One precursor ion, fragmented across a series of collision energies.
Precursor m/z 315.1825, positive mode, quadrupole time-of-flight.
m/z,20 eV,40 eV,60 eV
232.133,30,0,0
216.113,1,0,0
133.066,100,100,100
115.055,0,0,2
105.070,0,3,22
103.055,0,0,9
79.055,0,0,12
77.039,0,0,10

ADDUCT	[M+H]+
FORMULA	C17H22N4O2
SMILES	C1(c2nncn2C)CC(OC)CN1Cc1ccc2c(c1)CCO2
